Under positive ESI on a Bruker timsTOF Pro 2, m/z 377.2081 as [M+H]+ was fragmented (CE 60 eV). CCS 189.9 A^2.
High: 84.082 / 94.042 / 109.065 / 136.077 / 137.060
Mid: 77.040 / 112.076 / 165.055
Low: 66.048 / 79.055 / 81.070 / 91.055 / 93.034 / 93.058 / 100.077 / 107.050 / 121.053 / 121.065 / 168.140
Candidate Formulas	C20H28N2O5 (+2.7 ppm), C13H31ClF2N6S (+5.5 ppm), C19H31F2O3P (+7.8 ppm), C16H24N8O3 (+9.8 ppm); 58 CHNOPSFCl formulas within 10 ppm
Formula	C20H28N2O5
Smiles	COc1ccc(C(NC(=O)C2CCCN(C(=O)C(C)(C)C)C2)C(=O)O)cc1
